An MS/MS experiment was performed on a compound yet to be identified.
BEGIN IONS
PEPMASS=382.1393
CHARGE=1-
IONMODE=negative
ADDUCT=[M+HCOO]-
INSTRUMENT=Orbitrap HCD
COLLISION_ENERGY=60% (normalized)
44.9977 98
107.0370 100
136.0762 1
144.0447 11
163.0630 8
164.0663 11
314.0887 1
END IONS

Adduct [M+HCOO]- -> M = 382.1393 - 44.9982 = 337.1411 Da
Candidates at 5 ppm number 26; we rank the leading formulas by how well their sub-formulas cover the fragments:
C17H21F2N3S -3.9 ppm, 100%
C19H19N3O3 -4.6 ppm, 100%
C12H16FN9O2 0.0 ppm, 99%
C13H20N7O2P -1.5 ppm, 99%
Coverage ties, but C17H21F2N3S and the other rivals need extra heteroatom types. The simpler C19H19N3O3 is right (-4.6 ppm; RDBE 12).
Annotated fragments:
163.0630 C9H9NO2-, loss of C11H11N2O3
144.0447 C9H6NO-, loss of C11H14N2O4
107.0370 C6H5NO-, loss of C14H15N2O4
Spectrum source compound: CCOc1ccc(NC(=O)NCc2ccnc(-c3ccco3)c2)cc1, C19H19N3O3.
